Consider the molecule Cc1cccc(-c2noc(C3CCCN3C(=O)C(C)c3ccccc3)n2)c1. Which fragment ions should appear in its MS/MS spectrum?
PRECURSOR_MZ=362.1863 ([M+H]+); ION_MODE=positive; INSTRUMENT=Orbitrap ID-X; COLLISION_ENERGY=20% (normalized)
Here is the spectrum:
70.0648:100 105.0696:15 202.1225:24 230.1286:11 362.1865:6
